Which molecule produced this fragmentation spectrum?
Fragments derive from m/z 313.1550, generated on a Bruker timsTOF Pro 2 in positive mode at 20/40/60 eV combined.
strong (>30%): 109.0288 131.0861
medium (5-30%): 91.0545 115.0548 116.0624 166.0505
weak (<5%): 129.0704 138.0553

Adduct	[M+H]+
Formula	C18H20N2O3
Smiles	Cc1occc1C(=O)NCC(=O)NCc1ccc(C2CC2)cc1
